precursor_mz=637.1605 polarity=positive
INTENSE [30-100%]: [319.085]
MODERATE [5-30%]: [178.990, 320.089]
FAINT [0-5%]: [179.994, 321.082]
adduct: [2M+H]+
neutral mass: 318.0771
formula: C16H15ClN2O3
groups: amide; lactam; benzene ring; pyrrolidine; furan; aryl chloride
smiles: O=C1CCC2(CCN(C(=O)c3oc4ccccc4c3Cl)C2)N1
name: 7-(3-chloro-1-benzofuran-2-carbonyl)-1,7-diazaspiro[4.4]nonan-2-one
instrument: Bruker timsTOF Pro 2
collision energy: 20/40/60 eV combined
ccs: 220.0
